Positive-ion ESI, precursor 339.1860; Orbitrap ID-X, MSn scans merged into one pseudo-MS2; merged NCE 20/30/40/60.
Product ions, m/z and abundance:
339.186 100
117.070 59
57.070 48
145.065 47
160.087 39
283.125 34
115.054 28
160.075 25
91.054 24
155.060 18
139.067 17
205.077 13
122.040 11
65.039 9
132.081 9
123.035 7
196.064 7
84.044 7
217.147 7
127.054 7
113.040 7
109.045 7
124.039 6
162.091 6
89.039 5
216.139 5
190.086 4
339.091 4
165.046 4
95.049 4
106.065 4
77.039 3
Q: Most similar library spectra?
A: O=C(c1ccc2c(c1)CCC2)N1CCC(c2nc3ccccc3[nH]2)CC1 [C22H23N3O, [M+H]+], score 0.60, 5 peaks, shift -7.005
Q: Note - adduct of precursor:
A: [M+H]+
Q: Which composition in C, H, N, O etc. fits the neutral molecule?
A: C21H23FN2O
Q: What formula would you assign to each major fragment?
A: 145.065 C10H9O+; 117.070 C9H9+; 57.070 C4H9+
Q: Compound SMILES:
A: CC(C)(C)c1ccc(C2CC2C(=O)NN=Cc2cccc(F)c2)cc1
Q: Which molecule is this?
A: 2-(4-tert-Butylphenyl)-N'-[(E)-(3-fluorophenyl)methylidene]cyclopropanecarbohydrazide
